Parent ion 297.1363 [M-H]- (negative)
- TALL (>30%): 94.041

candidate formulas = C16H18N4O2 (+2.0 ppm), C13H22ClF3N2 (+4.1 ppm), C10H20F2N4O4 (-5.7 ppm), C15H22O6 (+6.5 ppm), C13H22N4O2S (-9.3 ppm); 28 CHNOPSFCl formulas within 10 ppm
formula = C16H18N4O2
fragments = 94.041 C4H4N3-
name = 3-{[(2S,3R)-2-phenyloxolan-3-yl]methyl}-1-(pyridazin-4-yl)urea
smiles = O=C(NCC1CCOC1c1ccccc1)Nc1ccnnc1
instrument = Bruker timsTOF Pro 2
collision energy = 40 eV
ccs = 175.8
